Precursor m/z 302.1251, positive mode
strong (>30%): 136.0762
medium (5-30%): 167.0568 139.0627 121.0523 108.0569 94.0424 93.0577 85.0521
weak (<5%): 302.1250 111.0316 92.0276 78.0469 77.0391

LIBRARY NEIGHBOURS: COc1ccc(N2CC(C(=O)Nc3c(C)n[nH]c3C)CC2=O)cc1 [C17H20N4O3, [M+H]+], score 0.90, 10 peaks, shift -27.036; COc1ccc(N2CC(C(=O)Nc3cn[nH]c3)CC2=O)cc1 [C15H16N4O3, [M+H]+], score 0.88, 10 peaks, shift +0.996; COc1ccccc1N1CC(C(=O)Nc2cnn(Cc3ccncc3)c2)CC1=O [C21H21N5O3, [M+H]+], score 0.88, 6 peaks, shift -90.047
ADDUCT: [M+H]+
FORMULA: C14H15N5O3
NAME: 1-(4-methoxyphenyl)-5-oxo-N-(4H-1,2,4-triazol-3-yl)pyrrolidine-3-carboxamide
SMILES: c1(NC(=O)C2CC(=O)N(c3ccc(OC)cc3)C2)nnc[nH]1
INSTRUMENT: Bruker timsTOF Pro 2
COLLISION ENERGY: stepped 20/40/60 eV
CCS: 243.0
